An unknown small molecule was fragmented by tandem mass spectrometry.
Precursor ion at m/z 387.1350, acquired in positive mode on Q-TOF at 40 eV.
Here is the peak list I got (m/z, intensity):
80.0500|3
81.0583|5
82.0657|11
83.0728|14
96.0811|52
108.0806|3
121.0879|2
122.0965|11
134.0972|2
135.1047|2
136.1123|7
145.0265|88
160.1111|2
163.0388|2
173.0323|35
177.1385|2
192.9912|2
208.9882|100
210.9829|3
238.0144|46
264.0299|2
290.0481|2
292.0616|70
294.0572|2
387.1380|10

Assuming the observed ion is [M+H]+, M is 387.1350 - 1.0073 = 386.1277 Da.
There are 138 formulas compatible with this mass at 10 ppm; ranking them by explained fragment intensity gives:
C18H21F3N2O2S +0.4 ppm, 100%
C16H18N8O2S +1.0 ppm, 100%
C13H19FN8O3S -2.0 ppm, 100%
C14H20FN6O4P +2.5 ppm, 100%
C20H19FN2O5 -0.2 ppm, 99%
Fragments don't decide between C18H21F3N2O2S and C16H18N8O2S here. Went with C18H21F3N2O2S (+0.4 ppm, RDBE 8).
Fragment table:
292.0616 C12H13F3NO2S+, loss of C6H9N
238.0144 C8H7F3NO2S+, loss of C10H15N
208.9882 C7H4F3O2S+, loss of C11H18N2
145.0265 C7H4F3+, loss of C11H18N2O2S
136.1123 C9H14N+, loss of C9H8F3NO2S
122.0965 C8H12N+, loss of C10H10F3NO2S
96.0811 C6H10N+, loss of C12H12F3NO2S
83.0728 C5H9N+, loss of C13H13F3NO2S
82.0657 C5H8N+, loss of C13H14F3NO2S
Matched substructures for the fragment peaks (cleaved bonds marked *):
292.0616 *C1CCN(S(=O)(=O)c2ccc(C(F)(F)F)cc2)CC1
208.9882 *S(=O)(=O)c1ccc(C(F)(F)F)cc1
145.0265 *c1ccc(C(F)(F)F)cc1
96.0811 *n1c(C)ccc1C
Identity: 4-(2,5-dimethyl-1H-pyrrol-1-yl)-1-[4-(trifluoromethyl)benzenesulfonyl]piperidine, C18H21F3N2O2S, structure Cc1ccc(C)n1C1CCN(S(=O)(=O)c2ccc(C(F)(F)F)cc2)CC1.
